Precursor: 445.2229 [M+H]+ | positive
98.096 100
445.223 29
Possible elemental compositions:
C26H28N4O3 (-1.2 ppm), C17H34ClFN4O6 (+1.2 ppm), C26H31ClF2N2 (+2.8 ppm); 72 CHNOPSFCl formulas within 5 ppm
Which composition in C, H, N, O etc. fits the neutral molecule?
C26H28N4O3
Key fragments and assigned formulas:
98.096 C6H12N+
Chemotaxonomic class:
Carboxylic acids and derivatives / Amino acids, peptides, and analogues
Write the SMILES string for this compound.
COc1ccc2[nH]cc(C=C3C(=O)Nc4ccc(NC(=O)CCN5CCCCC5)cc43)c2c1
Instrument:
Orbitrap ID-X
CE:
20% (normalized)
